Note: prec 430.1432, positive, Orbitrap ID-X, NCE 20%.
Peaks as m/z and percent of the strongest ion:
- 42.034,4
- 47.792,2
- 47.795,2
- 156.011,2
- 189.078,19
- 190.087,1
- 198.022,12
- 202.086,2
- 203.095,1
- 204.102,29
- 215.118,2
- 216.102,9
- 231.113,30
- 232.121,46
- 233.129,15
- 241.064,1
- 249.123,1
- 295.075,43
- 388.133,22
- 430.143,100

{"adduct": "[M+H]+", "formula": "C21H23N3O5S", "smiles": "COc1ccc2c(c1)C1(CCN(S(=O)(=O)c3ccc(NC(C)=O)cc3)C1)C(=O)N2C", "name": "N-[4-({5-METHOXY-1-METHYL-2-OXO-1,2-DIHYDROSPIRO[INDOLE-3,3'-PYRROLIDIN]-1'-YL}SULFONYL)PHENYL]ACETAMIDE"}
